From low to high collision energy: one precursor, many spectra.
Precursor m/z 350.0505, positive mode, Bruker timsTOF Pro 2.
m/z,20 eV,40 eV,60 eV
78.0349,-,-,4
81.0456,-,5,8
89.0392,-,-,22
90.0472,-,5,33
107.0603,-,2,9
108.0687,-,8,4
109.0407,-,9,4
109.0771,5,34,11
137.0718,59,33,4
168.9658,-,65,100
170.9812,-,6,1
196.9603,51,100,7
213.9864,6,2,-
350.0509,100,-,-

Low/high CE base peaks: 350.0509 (C15H17BrN3O2+) / 168.9658 (C7H6Br+).
Question: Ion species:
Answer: [M+H]+
Question: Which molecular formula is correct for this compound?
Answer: C15H16BrN3O2
Question: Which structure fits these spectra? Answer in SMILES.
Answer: Cc1c(Br)cccc1C(=O)NC1(c2ncc[nH]2)CCOC1
Question: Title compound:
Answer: 3-bromo-N-[3-(1H-imidazol-2-yl)oxolan-3-yl]-2-methylbenzamide
